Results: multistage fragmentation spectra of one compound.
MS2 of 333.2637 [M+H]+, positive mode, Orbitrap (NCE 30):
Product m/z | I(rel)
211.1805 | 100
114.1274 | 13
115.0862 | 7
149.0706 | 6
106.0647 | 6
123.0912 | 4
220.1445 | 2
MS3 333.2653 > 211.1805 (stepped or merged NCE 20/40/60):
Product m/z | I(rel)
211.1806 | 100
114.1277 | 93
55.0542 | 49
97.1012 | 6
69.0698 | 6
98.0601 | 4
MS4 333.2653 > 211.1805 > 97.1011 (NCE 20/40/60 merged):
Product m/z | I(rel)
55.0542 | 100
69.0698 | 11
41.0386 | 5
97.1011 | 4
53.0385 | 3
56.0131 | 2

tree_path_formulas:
C19H33N4O+ -(C7H10N2)-> C12H23N2O+ -(C5H10N2O)-> C7H13+
Q: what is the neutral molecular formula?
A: C19H32N4O
Q: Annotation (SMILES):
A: CC1CC(C)CN(C(C)(C)CNC(=O)NCCc2ccccn2)C1
